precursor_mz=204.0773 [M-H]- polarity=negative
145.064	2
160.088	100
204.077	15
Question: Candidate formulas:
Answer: C5H12ClN7 (+1.5 ppm), C10H11N3O2 (-2.7 ppm), C5H11F4N3O (+3.7 ppm)
Question: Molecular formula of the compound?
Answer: C10H11N3O2
Question: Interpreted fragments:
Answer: 160.088 C9H10N3-
Question: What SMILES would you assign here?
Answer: Cc1cc(C(=O)O)c2c(C)nn(C)c2n1
Question: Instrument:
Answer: Orbitrap ID-X
Question: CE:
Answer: NCE 15/20/60 merged
